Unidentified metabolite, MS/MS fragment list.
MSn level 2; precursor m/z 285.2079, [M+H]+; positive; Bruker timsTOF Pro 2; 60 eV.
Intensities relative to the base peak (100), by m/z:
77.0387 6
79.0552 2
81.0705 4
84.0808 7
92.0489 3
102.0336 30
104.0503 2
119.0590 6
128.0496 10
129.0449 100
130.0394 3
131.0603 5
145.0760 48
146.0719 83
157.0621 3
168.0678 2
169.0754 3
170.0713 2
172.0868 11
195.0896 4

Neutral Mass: 284.2001
Precursor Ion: C17H25N4+
Fragments: 195.0896 C13H11N2+, 172.0868 C10H10N3+, 146.0719 C8H8N3+, 131.0603 C8H7N2+, 129.0449 C8H5N2+, 84.0808 C5H10N+, 81.0705 C6H9+, 77.0387 C6H5+
Diagnostic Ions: 84.0808 = tetrahydropyridinium (piperidine type); 77.0387 = phenyl
Formula: C17H24N4
Rdbe: 8
Groups: secondary amine, aniline nitrogen, benzene ring, piperidine, pyrimidine
Smiles: CC1(C)CC(Nc2ncnc3ccccc23)CC(C)(C)N1
